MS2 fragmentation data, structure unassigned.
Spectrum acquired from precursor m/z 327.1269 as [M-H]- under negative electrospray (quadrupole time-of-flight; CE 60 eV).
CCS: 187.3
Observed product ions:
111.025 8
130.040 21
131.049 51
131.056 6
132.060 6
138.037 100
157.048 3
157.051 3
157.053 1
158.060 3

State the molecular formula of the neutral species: C17H17FN4O2
Q: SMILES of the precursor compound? COc1ccc(C(C)NC(=O)c2cnc3[nH]c(C)nc3c2)cc1F
Molecule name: N-[1-(3-fluoro-4-methoxyphenyl)ethyl]-2-methyl-3H-imidazo[4,5-b]pyridine-6-carboxamide
